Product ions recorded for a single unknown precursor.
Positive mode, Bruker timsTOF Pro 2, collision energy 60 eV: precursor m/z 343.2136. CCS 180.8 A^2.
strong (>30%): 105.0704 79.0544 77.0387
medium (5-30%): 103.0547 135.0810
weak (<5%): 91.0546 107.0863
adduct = [M+H]+
formula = C19H26N4O2
smiles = COc1ccc(C)cc1CNC1CCC(=O)N(C)C1c1ccnn1C
